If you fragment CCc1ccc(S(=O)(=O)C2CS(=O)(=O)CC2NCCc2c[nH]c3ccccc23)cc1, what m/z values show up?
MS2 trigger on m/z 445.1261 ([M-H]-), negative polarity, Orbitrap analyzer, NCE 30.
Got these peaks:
63.9617 (9.7); 64.9695 (11.1); 78.9851 (4.3); 102.0012 (2.1); 159.0913 (3.8); 169.0315 (100.0); 185.1069 (83.2); 195.0470 (10.8)
